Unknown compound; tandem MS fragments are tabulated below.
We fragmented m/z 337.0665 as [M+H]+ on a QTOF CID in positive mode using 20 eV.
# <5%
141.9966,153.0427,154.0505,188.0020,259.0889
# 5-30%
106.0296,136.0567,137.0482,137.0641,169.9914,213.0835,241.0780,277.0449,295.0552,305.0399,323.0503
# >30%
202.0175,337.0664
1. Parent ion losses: CH4O (methanol) to 305.0399
2. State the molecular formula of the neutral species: C15H13FN2O4S
3. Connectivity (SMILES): COC(=O)c1ccc(S(=O)(=O)N2CCc3c(F)cccc32)cn1
4. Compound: methyl 5-[(4-fluoro-2,3-dihydro-1H-indol-1-yl)sulfonyl]pyridine-2-carboxylate
